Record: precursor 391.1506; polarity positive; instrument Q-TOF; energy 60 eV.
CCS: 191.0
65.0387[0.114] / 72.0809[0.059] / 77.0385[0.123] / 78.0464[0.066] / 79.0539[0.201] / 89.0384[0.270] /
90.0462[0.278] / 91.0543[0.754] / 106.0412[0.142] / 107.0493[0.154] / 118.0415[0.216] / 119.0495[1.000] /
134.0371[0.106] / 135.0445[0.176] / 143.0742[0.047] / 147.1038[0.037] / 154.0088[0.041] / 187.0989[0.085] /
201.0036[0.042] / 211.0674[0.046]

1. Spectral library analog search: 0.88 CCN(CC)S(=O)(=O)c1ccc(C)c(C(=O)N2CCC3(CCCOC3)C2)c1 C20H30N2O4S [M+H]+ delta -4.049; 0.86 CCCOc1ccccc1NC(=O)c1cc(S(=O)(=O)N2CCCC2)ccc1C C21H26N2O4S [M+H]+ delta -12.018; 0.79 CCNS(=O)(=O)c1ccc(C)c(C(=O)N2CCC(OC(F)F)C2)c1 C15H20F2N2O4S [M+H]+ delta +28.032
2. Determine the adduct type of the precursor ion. [M+H]+
3. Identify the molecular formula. C17H24F2N2O4S
4. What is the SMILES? CCN(CC)S(=O)(=O)c1ccc(C)c(C(=O)N2CCC(OC(F)F)C2)c1
5. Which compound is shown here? 3-[(3S)-3-(difluoromethoxy)pyrrolidine-1-carbonyl]-N,N-diethyl-4-methylbenzene-1-sulfonamide
